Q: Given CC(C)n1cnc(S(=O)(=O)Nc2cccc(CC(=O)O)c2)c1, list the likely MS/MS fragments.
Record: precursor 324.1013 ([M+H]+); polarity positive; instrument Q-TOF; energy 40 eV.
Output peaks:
87.0010 24 C2H3N2S+
106.0660 387 C7H8N+
109.0767 47 C6H9N2+
111.0925 32 C6H11N2+
130.9919 228 C3H3N2O2S+
133.0532 27 C8H7NO+
145.0770 95
149.0021 94
151.0636 999 C8H9NO2+
172.0875 202
173.0388 177
191.0492 40
214.1347 65
236.0489 116 C10H10N3O2S+
Collision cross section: 169.3
